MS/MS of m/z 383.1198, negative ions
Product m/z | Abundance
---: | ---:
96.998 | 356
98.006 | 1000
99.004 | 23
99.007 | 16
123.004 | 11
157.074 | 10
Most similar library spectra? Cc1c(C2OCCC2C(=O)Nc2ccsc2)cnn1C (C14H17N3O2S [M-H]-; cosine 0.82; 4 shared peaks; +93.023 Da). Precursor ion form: [M+HCOO]-. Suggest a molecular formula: C15H19FN4O2S. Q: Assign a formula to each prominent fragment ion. 98.006 C4H4NS-. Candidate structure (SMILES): o1nc(C)cc1CN1CC(F)CC1CNC(=O)Nc1ccsc1. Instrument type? Bruker timsTOF Pro 2. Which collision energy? 60 eV. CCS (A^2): 197.7.
